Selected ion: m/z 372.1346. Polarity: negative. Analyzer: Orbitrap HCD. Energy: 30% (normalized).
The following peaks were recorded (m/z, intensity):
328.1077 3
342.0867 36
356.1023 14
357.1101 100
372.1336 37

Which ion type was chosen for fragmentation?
[M-H]-
Elemental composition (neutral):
C22H19N3O3
Connectivity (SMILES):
COc1cc2ncnc(Nc3ccc(Oc4ccccc4)cc3)c2cc1OC
